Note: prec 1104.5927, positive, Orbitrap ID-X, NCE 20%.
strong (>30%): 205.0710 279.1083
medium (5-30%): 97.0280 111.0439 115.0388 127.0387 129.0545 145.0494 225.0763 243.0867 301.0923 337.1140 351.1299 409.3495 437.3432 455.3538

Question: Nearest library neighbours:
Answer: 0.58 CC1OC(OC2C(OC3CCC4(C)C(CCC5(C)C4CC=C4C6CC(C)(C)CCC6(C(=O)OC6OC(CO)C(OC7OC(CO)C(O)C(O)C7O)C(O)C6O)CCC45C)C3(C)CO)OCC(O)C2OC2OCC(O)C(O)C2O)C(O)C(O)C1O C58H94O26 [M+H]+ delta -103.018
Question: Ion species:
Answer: [M+NH4]+
Question: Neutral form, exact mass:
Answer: 1086.5611
Question: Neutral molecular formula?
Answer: C54H86O22
Question: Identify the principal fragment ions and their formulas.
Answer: 455.3538 C30H47O3+; 337.1140 C13H21O10+; 279.1083 C11H19O8+; 205.0710 C8H13O6+; 145.0494 C6H9O4+
Question: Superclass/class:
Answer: Prenol lipids / Terpene glycosides
Question: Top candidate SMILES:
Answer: CC(=O)OC1C(O)COC(OC2C(C)OC(OC3C(OC4C(OC5CCC6(C)C(CCC7(C)C6CC=C6C8CC(C)(C)CCC8(C(=O)O)CCC67C)C5(C)CO)OC(CO)C(O)C4O)OCC(O)C3O)C(O)C2O)C1O
